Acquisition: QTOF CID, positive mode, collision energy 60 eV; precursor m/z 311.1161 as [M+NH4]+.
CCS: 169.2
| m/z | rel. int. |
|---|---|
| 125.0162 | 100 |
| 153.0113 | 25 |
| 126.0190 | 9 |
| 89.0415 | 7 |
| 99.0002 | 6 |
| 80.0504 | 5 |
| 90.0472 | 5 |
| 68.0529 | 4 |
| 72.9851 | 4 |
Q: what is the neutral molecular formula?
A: C11H14F3N3OS
Q: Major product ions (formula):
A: 153.0113 C6H5N2OS+, 125.0162 C5H5N2S+
Q: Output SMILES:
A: C(c1nc(C(F)(F)F)cs1)N(C)C(=O)NC1CC1C
